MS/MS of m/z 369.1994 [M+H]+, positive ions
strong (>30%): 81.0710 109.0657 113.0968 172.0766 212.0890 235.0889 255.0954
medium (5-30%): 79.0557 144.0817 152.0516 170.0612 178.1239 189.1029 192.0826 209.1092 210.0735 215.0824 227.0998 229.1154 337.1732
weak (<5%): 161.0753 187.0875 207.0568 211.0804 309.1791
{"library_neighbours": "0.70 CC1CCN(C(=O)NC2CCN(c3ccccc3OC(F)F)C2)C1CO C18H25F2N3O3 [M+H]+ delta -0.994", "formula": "C19H26F2N2O3", "neutral_losses": "CH4O (methanol) to 337.1732", "groups": "amide, methoxy, aniline nitrogen, benzene ring, pyrrolidine", "smiles": "COC1(C(=O)NC2CCN(c3ccccc3OC(F)F)C2)CCCCC1", "name": "N-{1-[2-(difluoromethoxy)phenyl]pyrrolidin-3-yl}-1-methoxycyclohexane-1-carboxamide", "instrument": "Bruker timsTOF Pro 2", "collision_energy": "40 eV"}
